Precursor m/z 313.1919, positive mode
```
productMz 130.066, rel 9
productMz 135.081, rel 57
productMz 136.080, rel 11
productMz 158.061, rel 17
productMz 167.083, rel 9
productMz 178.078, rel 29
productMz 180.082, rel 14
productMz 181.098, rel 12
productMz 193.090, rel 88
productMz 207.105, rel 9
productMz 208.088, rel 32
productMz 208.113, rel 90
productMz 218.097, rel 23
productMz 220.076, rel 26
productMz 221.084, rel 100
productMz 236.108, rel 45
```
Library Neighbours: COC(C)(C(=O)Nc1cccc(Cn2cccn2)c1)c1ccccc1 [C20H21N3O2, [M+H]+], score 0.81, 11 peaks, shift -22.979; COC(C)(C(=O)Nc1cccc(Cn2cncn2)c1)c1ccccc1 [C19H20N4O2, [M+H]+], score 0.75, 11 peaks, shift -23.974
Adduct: [M+H]+
Formula: C19H24N2O2
Smiles: COC(C)(C(=O)Nc1cccc(CN(C)C)c1)c1ccccc1
Instrument: Bruker timsTOF Pro 2
Collision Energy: 40 eV
Ccs: 186.0
